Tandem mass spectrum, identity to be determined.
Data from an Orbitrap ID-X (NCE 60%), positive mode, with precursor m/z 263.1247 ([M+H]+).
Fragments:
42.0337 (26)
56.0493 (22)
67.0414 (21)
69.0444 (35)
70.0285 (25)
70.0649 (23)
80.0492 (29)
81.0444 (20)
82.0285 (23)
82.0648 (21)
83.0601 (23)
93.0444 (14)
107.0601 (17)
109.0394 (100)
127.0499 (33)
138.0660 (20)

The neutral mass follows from [M+H]+ as 263.1247 - 1.0073 = 262.1174 Da.
Candidates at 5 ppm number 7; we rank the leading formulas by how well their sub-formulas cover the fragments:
C11H14N6O2 -1.5 ppm, 100%
C10H18N2O6 +3.6 ppm, 67%
C11H22N2OS2 +0.3 ppm, 59%
C6H14F4N6O +3.4 ppm, 16%
C16H16F2O +1.9 ppm, 0%
m/z 138.0660 is explained by C11H14N6O2 as C6H8N3O+; no subformula of C10H18N2O6 matches it.
C11H14N6O2 is favoured by the fragmentation data (-1.5 ppm; RDBE 8).
Diagnostic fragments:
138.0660 C6H8N3O+, loss of C5H7N3O
109.0394 C5H5N2O+, loss of C6H10N4O
83.0601 C4H7N2+, loss of C7H8N4O2
70.0285 C3H4NO+, loss of C8H11N5O
69.0444 C3H5N2+, loss of C8H10N4O2
56.0493 C3H6N+, loss of C8H9N5O2
42.0337 C2H4N+, loss of C9H11N5O2
Substructure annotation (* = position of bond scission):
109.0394 *c1nccc(OC)n1
70.0285 *N1CC(*)(O)C1
Result: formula C11H14N6O2, SMILES COc1ccnc(N2CC(O)(c3cnnn3C)C2)n1
